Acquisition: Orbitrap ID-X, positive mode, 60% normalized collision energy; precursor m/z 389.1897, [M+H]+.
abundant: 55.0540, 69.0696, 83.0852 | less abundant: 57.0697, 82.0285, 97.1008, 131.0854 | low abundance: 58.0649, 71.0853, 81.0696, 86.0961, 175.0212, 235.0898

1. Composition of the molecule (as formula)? C21H28N2O3S
2. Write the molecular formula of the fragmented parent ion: C21H29N2O3S+
3. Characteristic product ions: 57.0697 = butyl cation
4. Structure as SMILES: CCCCC1CCC(C(=O)NNS(=O)(=O)c2ccc3ccccc3c2)CC1
